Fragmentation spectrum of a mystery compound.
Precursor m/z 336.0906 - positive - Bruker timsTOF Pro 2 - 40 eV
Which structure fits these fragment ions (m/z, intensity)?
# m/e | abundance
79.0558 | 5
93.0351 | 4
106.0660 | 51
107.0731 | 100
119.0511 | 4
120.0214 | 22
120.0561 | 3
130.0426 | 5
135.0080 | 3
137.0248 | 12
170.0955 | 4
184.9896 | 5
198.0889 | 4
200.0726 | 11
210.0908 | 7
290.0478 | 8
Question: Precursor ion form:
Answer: [M+H]+
Question: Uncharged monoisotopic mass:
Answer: 335.0827
Question: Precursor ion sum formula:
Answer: C16H18NO5S+
Question: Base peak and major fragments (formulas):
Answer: 290.0478 C14H12NO4S+; 184.9896 C7H5O4S+; 130.0426 C9H6O+; 120.0214 C7H4O2+; 107.0731 C7H9N+; 106.0660 C7H8N+; 79.0558 C6H7+
Question: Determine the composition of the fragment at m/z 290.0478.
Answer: C14H12NO4S+
Question: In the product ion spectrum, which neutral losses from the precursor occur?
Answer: C2H6O (ethanol) to 290.0478
Question: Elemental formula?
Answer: C16H17NO5S
Question: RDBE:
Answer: 9
Question: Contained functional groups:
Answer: carboxylic acid, aniline nitrogen, sulfonamide, benzene ring
Question: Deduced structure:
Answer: CCOc1ccc(S(=O)(=O)Nc2ccc(C)cc2)cc1C(=O)O
